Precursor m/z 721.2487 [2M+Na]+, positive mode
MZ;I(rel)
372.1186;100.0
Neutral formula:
C17H15N7O2
Count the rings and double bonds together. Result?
14
MS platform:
Bruker timsTOF Pro 2
CE:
40 eV
CCS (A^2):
245.3
